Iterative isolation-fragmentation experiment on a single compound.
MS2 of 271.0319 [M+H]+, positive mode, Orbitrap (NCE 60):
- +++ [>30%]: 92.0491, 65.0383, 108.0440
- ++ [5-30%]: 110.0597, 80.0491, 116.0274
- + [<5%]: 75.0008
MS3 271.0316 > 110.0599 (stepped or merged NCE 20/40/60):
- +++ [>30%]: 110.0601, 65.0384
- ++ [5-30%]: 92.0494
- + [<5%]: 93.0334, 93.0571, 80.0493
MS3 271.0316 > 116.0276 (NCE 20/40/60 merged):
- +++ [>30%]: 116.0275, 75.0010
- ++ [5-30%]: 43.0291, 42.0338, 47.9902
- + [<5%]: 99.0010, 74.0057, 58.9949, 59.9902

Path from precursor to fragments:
C9H11N4O2S2+ -(C6H5NO2S)-> C3H6N3S+
{"formula": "C9H10N4O2S2", "name": "sulfamethizole", "smiles": "c1cc(S(=O)(=O)Nc2nnc(C)s2)ccc1N"}
